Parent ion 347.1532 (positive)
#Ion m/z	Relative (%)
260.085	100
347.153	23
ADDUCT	[M+H]+
CANDIDATE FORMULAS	C15H24FN2O4P (+0.4 ppm), C17H22N4O2S (-1.2 ppm), C17H28ClO3P (-1.5 ppm), C25H18N2 (-3.1 ppm); 32 CHNOPSFCl formulas within 5 ppm
FORMULA	C17H22N4O2S
NEUTRAL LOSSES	C4H9NO (morpholine) to 260.085
SMILES	Cn1c(CCc2ccccc2)nnc1SCC(=O)N1CCOCC1
INSTRUMENT	Orbitrap ID-X
COLLISION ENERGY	NCE 20
